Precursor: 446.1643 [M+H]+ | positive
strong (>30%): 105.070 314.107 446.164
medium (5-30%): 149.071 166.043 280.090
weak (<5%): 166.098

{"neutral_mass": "445.1572", "candidate_formulas": "C24H23N5O2S (-0.5 ppm), C18H29Cl2N7S (-2.7 ppm), C15H24ClN9O5 (-4.2 ppm); 101 CHNOPSFCl formulas within 5 ppm", "formula": "C24H23N5O2S", "precursor_ion": "C24H24N5O2S+", "groups": "amide, benzene ring, thiophene, pyrazole, pyrimidine", "smiles": "Cc1cccc(CC(=O)Nc2cc(-c3cccs3)nn2-c2nc(=O)c3c([nH]2)CCCC3)c1", "instrument": "Orbitrap ID-X", "collision_energy": "merged NCE 20/30/60"}
